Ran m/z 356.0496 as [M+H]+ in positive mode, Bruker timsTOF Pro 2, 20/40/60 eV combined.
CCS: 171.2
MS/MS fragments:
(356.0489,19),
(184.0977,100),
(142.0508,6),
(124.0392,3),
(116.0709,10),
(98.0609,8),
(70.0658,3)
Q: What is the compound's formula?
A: C15H18BrNO4
Q: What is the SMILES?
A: N1(C(=O)CCCOc2ccccc2Br)CCC(C(=O)O)C1
